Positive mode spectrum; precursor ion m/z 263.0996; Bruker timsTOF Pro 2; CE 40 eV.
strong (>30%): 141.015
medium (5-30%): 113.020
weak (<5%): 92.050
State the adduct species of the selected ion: [M+H]+. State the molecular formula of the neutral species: C14H12F2N2O. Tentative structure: CN(Cc1ccccn1)C(=O)c1ccc(F)cc1F.
